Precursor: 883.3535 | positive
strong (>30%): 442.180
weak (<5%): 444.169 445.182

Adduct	[2M+H]+
Formula	C23H27N3O4S
Instrument	Bruker timsTOF Pro 2
Collision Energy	20 eV
Ccs	287.4
